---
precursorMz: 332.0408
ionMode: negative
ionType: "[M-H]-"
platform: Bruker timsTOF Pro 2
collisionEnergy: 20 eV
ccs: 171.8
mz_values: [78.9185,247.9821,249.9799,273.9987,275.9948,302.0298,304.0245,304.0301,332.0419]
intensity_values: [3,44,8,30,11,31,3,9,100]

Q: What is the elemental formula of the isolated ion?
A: C15H15BrN3O-
Q: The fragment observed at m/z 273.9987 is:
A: C12H9BrN3-
Q: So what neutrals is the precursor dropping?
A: CH2O (formaldehyde) to 302.0298
Q: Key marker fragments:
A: 78.9185 = bromide
Q: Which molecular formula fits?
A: C15H16BrN3O
Q: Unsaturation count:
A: 9
Q: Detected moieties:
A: alcohol; aniline nitrogen; benzene ring; pyrimidine; aryl bromide
Q: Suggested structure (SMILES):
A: C1(CO)CC(Nc2ccnc(-c3ccc(Br)cc3)n2)C1
Q: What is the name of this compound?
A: [(1s,3s)-3-{[2-(4-bromophenyl)pyrimidin-4-yl]amino}cyclobutyl]methanol
